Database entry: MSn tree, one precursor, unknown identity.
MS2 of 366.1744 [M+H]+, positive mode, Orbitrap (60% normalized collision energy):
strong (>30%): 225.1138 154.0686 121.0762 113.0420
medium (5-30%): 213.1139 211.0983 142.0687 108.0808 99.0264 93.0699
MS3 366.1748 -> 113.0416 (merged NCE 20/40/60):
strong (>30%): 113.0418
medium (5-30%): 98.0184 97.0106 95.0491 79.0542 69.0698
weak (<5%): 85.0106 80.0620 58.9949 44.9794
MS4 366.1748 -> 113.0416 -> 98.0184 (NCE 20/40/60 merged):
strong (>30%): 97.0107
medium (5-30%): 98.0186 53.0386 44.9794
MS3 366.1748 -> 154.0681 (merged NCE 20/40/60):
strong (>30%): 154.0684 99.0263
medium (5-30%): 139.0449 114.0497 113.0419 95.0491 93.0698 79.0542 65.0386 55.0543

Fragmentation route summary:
C20H24N5S+ -(C12H12N4)-> C8H12NS+
What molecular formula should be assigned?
C20H23N5S
Please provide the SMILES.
CC(C)(C)c1csc(CNc2nc(-c3cccnc3)nc3c2CCC3)n1
